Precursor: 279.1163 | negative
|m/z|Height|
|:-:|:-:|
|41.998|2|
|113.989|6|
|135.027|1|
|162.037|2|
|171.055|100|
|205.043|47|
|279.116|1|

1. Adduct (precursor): [M-H]-
2. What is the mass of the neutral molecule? 280.1245
3. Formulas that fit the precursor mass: C7H17FN8OS (+2.0 ppm), C15H21O3P (+2.7 ppm), C14H20N2O2S (-3.5 ppm); 10 CHNOPSFCl formulas within 5 ppm
4. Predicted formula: C14H20N2O2S
5. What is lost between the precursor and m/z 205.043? C4H10O
6. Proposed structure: CC(C)(C)OC(=O)NC(Cc1ccccc1)C(N)=S
7. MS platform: Orbitrap ID-X
8. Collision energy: NCE 15
